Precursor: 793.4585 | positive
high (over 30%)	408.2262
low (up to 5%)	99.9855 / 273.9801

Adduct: [2M+Na]+
Neutral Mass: 385.2365
Formula: C22H31N3O3
Fragments: 408.2262 C22H31N3NaO3+
Smiles: C(C1CCN(C(=O)c2cn(CCOC)c3ccccc23)CC1)N1CCOCC1
Instrument: Bruker timsTOF Pro 2
Collision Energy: 60 eV
Ccs: 289.3
